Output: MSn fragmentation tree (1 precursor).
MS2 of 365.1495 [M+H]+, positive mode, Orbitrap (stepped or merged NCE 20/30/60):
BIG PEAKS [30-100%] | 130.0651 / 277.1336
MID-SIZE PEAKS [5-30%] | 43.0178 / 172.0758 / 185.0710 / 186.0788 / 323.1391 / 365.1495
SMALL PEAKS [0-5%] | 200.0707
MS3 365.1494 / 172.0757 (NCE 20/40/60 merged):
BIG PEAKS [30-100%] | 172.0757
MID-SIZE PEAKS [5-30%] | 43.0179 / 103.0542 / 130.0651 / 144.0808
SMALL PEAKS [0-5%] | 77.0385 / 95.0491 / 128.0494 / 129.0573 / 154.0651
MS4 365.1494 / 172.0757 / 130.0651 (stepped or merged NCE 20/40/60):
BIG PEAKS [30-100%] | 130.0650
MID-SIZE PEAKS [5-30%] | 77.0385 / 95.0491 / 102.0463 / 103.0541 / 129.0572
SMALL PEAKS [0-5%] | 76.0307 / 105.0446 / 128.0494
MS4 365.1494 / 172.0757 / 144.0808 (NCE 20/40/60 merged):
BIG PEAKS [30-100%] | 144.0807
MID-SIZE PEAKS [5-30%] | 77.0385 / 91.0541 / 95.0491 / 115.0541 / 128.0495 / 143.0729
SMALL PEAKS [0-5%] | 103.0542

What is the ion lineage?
C21H21N2O4+, minus C10H11NO3 gives C11H10NO+, minus C2H2O gives C9H8N+
C21H21N2O4+, minus C10H11NO3 gives C11H10NO+, minus CO gives C10H10N+
- Give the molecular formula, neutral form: C21H20N2O4
- Compound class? Carboxylic acids and derivatives / Amino acids, peptides, and analogues
- Structure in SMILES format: CC(=O)c1cn(CC(=O)NC(Cc2ccccc2)C(=O)O)c2ccccc12
- Structure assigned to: EiM08-11072
